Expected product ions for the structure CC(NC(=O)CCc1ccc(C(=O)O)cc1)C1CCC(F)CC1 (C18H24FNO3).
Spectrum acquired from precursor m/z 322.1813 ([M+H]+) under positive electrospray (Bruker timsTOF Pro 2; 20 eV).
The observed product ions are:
S, above 30% of base peak | 109.1017 [C8H13+],194.0821 [C10H12NO3+],302.1761 [C18H24NO3+],322.1820 [C18H25FNO3+]
M, 5-30% | 126.1282 [C8H16N+],149.0602 [C9H9O2+],176.0715,220.0975 [C12H14NO3+]
CCS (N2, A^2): 181.1
